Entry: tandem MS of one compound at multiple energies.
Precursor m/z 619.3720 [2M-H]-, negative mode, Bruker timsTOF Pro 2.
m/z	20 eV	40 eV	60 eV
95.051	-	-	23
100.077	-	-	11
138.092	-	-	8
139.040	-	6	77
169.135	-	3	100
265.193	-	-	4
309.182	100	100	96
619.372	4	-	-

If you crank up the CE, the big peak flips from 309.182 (C16H25N2O4-) to 169.135 (C9H17N2O-).
Fragments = 309.182 C16H25N2O4-; 169.135 C9H17N2O-; 139.040 C7H7O3-; 100.077 C5H10NO-; 95.051 C6H7O-
Formula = C16H26N2O4
Smiles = CC(C)(C)C(=O)N1CCN(C(=O)CC2(CC(=O)O)CC2)CC1
Name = 2-(1-{2-[4-(2,2-dimethylpropanoyl)piperazin-1-yl]-2-oxoethyl}cyclopropyl)acetic acid
